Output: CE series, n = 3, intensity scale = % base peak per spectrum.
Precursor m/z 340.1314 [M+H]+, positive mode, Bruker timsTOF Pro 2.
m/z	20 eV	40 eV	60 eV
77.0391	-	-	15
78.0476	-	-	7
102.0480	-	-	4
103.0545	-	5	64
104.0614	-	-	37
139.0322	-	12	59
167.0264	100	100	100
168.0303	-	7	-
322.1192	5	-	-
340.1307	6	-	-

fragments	167.0264 C9H8ClO+; 139.0322 C8H8Cl+; 104.0614 C8H8+; 103.0545 C8H7+; 77.0391 C6H5+
formula	C17H22ClNO4
smiles	Cc1cc(Cl)c(C(=O)N(CCC(=O)O)C2CCOCC2)cc1C
name	3-[1-(2-chloro-4,5-dimethylphenyl)-N-(oxan-4-yl)formamido]propanoic acid
